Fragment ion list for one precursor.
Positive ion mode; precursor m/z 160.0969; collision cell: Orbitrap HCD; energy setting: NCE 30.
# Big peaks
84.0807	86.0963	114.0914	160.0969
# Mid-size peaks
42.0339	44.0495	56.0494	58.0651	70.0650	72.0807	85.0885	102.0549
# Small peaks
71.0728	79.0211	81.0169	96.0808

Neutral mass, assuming [M+H]+: 160.0969 - 1.0073 = 159.0896 Da.
Single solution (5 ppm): C7H13NO3, +0.5 ppm, RDBE 2.
Sub-formulas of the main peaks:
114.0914 C6H12NO+, loss of formic acid (or H2O + CO) (CH2O2)
102.0549 C4H8NO2+, loss of C3H6O
86.0963 C5H12N+, loss of C2H2O3
84.0807 C5H10N+, loss of C2H4O3
70.0650 C4H8N+, loss of C3H6O3
Fragmentation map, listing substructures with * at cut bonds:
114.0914 *C1CN(C)CC(C)O1
102.0549 *C(CN(*)C)C(=O)O
86.0963 *CN(C)CC(*)C
84.0807 *CN(C)CC(*)C
What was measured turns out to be CC1CN(C)CC(C(=O)O)O1, i.e. C7H13NO3.
